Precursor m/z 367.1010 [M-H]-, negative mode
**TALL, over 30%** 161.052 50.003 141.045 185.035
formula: C19H14F2N4O2
precursor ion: C19H13F2N4O2-
fragments: 185.035 C10H5N2O2-; 161.052 C9H6FN2-; 141.045 C9H5N2-; 50.003 C3N-
smiles: C=CC(=O)Nc1cc(NC(=O)c2cnn(-c3ccccc3F)c2)ccc1F
instrument: Orbitrap ID-X
collision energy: NCE 30%
